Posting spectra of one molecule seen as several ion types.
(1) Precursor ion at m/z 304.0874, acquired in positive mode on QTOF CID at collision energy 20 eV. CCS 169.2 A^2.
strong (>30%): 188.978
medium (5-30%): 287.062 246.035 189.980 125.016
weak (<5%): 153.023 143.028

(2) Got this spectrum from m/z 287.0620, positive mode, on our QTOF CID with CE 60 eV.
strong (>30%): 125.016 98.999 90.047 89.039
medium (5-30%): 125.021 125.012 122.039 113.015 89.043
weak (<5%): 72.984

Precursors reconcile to 286.0536 from 304.0874 as [M+NH4]+, 286.0547 from 287.0620 as [M+H]+.
Suggest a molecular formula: C12H15ClN2O2S
For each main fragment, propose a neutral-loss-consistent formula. from the [M+NH4]+ precursor, 287.062 C12H16ClN2O2S+, 246.035 C10H13ClNO2S+, 188.978 C7H6ClO2S+
Structure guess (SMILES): CCC(CC#N)NS(=O)(=O)c1ccc(Cl)cc1C
